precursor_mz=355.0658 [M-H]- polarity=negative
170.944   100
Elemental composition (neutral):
C15H21BrN2O3
Any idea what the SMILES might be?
CC1(C(=O)NCC(O)COc2ccccc2Br)CCNC1
Which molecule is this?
N-[3-(2-bromophenoxy)-2-hydroxypropyl]-3-methylpyrrolidine-3-carboxamide
MS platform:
Bruker timsTOF Pro 2
Which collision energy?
20 eV
CCS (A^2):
175.6
